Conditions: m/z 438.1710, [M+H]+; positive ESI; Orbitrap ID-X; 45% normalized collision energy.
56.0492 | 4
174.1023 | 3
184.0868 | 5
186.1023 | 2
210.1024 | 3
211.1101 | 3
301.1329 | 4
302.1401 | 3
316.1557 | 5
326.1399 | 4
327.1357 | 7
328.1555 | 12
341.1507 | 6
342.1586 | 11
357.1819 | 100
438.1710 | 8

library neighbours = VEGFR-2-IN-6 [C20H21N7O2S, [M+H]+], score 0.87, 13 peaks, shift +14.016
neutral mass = 437.1634
formula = C21H23N7O2S
fragments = 357.1819 C21H21N6+, 342.1586 C20H18N6+, 341.1507 C20H17N6+, 328.1555 C20H18N5+, 184.0868 C11H10N3+
class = Organonitrogen compounds / Amines
groups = aniline nitrogen; sulfonamide; benzene ring; pyrazole; pyrimidine
smiles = Cc1ccc(Nc2nccc(N(C)c3ccc4c(C)n(C)nc4c3)n2)cc1S(N)(=O)=O
name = Pazopanib
